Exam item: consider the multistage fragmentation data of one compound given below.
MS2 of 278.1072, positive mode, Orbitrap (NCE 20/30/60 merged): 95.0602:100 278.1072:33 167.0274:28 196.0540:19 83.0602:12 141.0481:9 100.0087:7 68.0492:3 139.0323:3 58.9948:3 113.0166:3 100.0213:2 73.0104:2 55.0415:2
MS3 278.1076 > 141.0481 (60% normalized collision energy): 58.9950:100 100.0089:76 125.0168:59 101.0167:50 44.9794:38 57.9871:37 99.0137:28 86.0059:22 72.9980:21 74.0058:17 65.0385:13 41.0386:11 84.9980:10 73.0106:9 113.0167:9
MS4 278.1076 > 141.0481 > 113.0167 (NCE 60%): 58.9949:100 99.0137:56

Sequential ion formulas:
C12H16N5OS+ -(C6H7N3O)-> C6H9N2S+ -(C2H4)-> C4H5N2S+
Adduct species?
[M+H]+
What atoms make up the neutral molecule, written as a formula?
C12H15N5OS
Annotated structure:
Cn1nccc1CNC(=O)c1cnc(NC2CC2)s1
